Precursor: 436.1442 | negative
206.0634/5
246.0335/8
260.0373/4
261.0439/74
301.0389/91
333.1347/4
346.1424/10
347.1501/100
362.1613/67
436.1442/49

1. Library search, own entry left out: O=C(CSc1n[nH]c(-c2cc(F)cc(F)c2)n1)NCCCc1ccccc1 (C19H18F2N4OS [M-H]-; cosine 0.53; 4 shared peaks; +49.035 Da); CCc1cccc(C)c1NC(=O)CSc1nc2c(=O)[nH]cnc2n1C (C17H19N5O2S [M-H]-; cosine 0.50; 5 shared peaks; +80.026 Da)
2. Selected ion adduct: [M-H]-
3. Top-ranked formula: C22H23N5O3S
4. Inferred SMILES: COc1cccc2cc(-c3nnc(SCC(=O)Nc4ccccc4C(C)C)n3N)oc12
5. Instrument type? Orbitrap ID-X
6. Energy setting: NCE 20
